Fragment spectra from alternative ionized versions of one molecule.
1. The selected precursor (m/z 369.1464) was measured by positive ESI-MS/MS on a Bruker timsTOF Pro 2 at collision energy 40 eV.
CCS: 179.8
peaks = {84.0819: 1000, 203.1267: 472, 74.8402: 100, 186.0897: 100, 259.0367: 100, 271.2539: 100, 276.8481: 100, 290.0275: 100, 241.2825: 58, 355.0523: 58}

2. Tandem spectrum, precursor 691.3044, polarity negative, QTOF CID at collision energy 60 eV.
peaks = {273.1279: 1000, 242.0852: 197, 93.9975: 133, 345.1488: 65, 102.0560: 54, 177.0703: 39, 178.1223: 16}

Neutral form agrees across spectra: 346.1572 from 369.1464 as [M+Na]+; 346.1558 from 691.3044 as [2M-H]-.
Formula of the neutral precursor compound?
C15H26N2O5S
Fragment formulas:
from the [M+Na]+ precursor, 186.0897 C10H13NNaO+, 84.0819 C5H10N+
Which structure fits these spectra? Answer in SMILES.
S(=O)(=O)(C1CCCN(C(=O)C2CCCC2)C1)N(C)CCC(=O)O
Proposed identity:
3-(N-methyl-1-cyclopentanecarbonylpiperidine-3-sulfonamido)propanoic acid
